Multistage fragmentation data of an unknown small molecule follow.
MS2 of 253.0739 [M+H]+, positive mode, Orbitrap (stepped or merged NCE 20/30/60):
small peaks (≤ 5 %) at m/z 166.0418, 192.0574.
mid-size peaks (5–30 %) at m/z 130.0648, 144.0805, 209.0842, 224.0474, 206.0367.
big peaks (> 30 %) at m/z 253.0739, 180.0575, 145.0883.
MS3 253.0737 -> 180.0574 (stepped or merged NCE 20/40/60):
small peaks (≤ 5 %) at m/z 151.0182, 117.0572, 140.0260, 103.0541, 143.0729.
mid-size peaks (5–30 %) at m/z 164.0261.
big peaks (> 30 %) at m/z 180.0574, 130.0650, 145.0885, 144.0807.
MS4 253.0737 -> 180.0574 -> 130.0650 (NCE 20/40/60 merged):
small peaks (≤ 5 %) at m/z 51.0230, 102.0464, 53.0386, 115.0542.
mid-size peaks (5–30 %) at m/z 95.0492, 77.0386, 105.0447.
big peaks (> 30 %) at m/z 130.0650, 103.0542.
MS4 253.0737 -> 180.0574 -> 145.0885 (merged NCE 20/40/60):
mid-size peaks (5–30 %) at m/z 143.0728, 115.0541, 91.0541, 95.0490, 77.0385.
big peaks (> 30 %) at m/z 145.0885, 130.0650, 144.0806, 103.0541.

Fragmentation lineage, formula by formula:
C12H14ClN2O2+ -(C2H3NO2)-> C10H11ClN+ -(CH3Cl)-> C9H8N+
C12H14ClN2O2+ -(C2H3NO2)-> C10H11ClN+ -(Cl)-> C10H11N+
Identify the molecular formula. C12H13ClN2O2
Any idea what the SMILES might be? O=C1Nc2ccc(Cl)cc2C2(CCNCC2)O1
